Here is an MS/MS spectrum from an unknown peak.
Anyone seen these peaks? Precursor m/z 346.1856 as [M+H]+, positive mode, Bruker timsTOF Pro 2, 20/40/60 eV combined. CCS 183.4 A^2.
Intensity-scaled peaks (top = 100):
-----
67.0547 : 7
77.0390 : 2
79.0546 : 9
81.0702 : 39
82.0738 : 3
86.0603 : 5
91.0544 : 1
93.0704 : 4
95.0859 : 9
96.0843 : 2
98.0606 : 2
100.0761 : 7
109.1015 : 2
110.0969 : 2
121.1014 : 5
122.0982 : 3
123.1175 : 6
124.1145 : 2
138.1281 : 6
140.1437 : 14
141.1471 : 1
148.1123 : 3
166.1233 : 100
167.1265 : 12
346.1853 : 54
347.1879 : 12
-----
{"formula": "C15H22F3N5O", "smiles": "CC(NC(=O)N1CCC(C2CCCC2)C1)c1nnc(C(F)(F)F)[nH]1"}
